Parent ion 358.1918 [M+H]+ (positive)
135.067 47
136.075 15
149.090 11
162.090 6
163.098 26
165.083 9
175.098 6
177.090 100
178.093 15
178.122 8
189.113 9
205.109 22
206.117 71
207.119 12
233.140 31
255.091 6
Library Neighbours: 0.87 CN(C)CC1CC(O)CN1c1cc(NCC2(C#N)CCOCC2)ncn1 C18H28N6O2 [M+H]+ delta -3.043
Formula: C15H27N5O3S
Fragments: 233.140 C12H17N4O+, 205.109 C10H13N4O+, 189.113 C10H13N4+, 163.098 C8H11N4+, 135.067 C6H7N4+
Smiles: CN(C)CC1CC(O)CN1c1cc(NCCCS(C)(=O)=O)ncn1
Instrument: Bruker timsTOF Pro 2
Collision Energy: 60 eV
Ccs: 185.2
